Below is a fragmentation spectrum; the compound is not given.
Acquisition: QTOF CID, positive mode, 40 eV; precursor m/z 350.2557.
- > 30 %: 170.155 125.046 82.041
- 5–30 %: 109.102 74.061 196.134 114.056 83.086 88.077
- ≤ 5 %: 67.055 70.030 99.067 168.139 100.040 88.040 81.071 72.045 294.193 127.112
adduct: [M+H]+
formula: C18H31N5O2
smiles: CC(C)(C)n1ncnc1CNC(=O)N1CCOC(C2CCCCC2)C1
name: N-[(1-tert-butyl-1H-1,2,4-triazol-5-yl)methyl]-2-cyclohexylmorpholine-4-carboxamide
